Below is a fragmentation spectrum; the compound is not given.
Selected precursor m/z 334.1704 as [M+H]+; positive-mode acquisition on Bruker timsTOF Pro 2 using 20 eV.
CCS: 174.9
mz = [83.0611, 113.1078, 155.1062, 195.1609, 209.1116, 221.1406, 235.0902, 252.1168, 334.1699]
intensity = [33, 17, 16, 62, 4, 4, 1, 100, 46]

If [M+H]+ is correct, the neutral compound is 334.1704 - 1.0073 = 333.1631 Da.
Formula: C16H23N5OS, +2.4 ppm, RDBE 8 (one of 34 candidates at 10 ppm).
The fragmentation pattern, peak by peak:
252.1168 C12H18N3OS+, loss of C4H6N2
195.1609 C10H19N4+, loss of C6H5NOS
155.1062 C7H13N3O+, loss of C9H11N2S
113.1078 C6H13N2+, loss of C10H11N3OS
83.0611 C4H7N2+, loss of C12H17N3OS
Likely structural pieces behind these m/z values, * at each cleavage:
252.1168 *C1CN(C(=O)NCc2ccsc2)CCN1CC
195.1609 *N1CCN(CC)C(c2nccn2C)C1
155.1062 *NC(=O)N1CCN(CC)C(*)C1
113.1078 *C1CN(*)CCN1CC
Top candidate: 4-ethyl-3-(1-methyl-1H-imidazol-2-yl)-N-[(thiophen-3-yl)methyl]piperazine-1-carboxamide, C16H23N5OS, SMILES CCN1CCN(C(=O)NCc2ccsc2)CC1c1nccn1C
